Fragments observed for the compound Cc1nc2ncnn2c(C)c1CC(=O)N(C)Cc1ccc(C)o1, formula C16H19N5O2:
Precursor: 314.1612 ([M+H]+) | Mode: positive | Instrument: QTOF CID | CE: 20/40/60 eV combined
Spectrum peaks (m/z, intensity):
'314.162' '100' | '95.049' '58' | '161.083' '31' | '162.090' '22' | '94.065' '13' | '189.078' '11' | '220.119' '11' | '204.088' '5'
CCS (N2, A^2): 175.9
